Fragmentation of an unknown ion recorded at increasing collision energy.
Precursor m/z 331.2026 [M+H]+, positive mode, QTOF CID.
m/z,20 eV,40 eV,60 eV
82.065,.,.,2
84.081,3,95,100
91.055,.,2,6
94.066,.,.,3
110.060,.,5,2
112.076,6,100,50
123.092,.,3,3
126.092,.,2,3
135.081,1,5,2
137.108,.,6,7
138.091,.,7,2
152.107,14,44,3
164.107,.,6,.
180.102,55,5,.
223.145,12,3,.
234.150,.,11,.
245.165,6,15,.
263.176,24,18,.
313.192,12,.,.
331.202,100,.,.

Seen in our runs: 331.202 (C19H27N2O3+) tops the low-energy scan, 84.081 (C5H10N+) tops the high-energy scan.
1. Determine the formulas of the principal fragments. 313.192 C19H25N2O2+, 263.176 C15H23N2O2+, 245.165 C15H21N2O+, 234.150 C14H20NO2+, 223.145 C12H19N2O2+, 180.102 C10H14NO2+, 152.107 C9H14NO+, 112.076 C6H10NO+
2. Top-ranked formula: C19H26N2O3
3. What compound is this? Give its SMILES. Cc1ccc(OCCNC(=O)C2CCCN(C(=O)C3CC3)C2)cc1
